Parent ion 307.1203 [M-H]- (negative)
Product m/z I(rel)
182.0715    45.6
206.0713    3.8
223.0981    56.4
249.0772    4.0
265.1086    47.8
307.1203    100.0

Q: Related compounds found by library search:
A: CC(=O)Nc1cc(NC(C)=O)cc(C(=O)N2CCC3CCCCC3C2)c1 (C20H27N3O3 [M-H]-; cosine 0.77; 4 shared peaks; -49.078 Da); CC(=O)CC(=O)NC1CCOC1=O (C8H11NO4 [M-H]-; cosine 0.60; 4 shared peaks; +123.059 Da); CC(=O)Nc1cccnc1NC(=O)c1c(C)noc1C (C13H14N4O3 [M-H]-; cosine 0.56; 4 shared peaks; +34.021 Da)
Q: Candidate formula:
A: C17H16N4O2
Q: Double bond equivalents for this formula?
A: 12
Q: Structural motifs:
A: amide; benzene ring; imidazole
Q: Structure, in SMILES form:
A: [nH]1c(-c2cc(NC(C)=O)cc(NC(C)=O)c2)nc2ccccc12
Q: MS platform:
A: Orbitrap ID-X
Q: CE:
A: stepped or merged NCE 20/45/60
